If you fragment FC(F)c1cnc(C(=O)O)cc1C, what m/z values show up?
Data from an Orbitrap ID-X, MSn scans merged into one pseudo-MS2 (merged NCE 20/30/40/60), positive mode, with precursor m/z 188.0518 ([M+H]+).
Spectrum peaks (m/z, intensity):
160.0568 <100> = C7H8F2NO+
188.0515 <36> = C8H8F2NO2+
113.0397 <10>
92.0494 <10> = C6H6N+
122.0400 <7> = C7H5FN+
75.0228 <7> = C6H3+
142.0464 <6> = C7H6F2N+
95.0291 <6>
115.0354 <5>
65.0385 <5>
51.0040 <4> = CHF2+
120.0444 <2> = C7H6NO+
102.0338 <2> = C7H4N+
